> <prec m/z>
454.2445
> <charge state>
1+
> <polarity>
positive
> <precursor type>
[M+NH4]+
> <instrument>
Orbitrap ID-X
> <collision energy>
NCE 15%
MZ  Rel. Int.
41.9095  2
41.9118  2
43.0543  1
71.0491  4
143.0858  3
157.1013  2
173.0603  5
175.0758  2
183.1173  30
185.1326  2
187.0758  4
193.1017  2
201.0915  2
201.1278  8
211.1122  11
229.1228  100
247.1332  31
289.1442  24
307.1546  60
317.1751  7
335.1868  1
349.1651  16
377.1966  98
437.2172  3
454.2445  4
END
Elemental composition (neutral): C23H32O8. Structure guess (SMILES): C=C1C(=O)OC2CC(COC(=O)C(C)C)=C(C(C)CCCOC(C)=O)C(OC(C)=O)C12. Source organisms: Eriophyllum lanatum.
